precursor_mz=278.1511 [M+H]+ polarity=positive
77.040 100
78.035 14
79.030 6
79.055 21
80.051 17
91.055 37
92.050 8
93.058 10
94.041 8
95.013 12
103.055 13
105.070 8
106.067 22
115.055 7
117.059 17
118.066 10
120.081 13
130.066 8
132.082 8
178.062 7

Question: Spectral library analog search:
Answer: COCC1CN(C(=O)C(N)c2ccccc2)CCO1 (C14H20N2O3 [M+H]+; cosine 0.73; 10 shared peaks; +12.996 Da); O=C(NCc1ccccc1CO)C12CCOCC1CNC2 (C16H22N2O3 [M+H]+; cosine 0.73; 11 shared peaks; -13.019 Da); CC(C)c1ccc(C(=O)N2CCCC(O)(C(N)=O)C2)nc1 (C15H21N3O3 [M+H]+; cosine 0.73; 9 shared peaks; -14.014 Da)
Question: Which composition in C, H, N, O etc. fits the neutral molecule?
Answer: C14H19N3O3
Question: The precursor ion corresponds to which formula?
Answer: C14H20N3O3+
Question: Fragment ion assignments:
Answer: 106.067 C7H8N+; 91.055 C7H7+; 77.040 C6H5+
Question: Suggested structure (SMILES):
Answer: COC(=O)c1ccc(N2CC(C)OC(C3CC3)C2)nn1
Question: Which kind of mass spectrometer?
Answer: Bruker timsTOF Pro 2
Question: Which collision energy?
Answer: 60 eV
